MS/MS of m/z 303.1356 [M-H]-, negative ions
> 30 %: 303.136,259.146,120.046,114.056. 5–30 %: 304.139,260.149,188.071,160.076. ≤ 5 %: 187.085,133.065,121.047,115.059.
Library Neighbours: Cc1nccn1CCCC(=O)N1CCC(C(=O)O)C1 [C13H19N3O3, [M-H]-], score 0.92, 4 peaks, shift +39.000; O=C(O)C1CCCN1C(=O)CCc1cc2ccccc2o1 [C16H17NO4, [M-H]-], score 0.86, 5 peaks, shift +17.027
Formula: C16H20N2O4
Fragments: 259.146 C15H19N2O2-, 188.071 C11H10NO2-, 160.076 C10H10NO-, 120.046 C7H6NO-, 114.056 C5H8NO2-
Neutral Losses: CO2 (carbon dioxide) to 259.146
Smiles: O=C(CCCNC(=O)c1ccccc1)NC(C(=O)O)C1CC1
Instrument: Bruker timsTOF Pro 2
Collision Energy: 20/40/60 eV combined
Ccs: 173.5
